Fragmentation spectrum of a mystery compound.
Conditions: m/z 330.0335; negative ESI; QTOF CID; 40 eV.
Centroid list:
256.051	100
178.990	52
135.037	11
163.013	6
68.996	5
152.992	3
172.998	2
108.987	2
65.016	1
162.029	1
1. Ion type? [M-H]-
2. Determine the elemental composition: C13H9F4N3OS
3. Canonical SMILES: O=C(CSc1nccc(C(F)(F)F)n1)Nc1cccc(F)c1
4. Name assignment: N-(3-fluorophenyl)-2-{[4-(trifluoromethyl)pyrimidin-2-yl]sulfanyl}acetamide
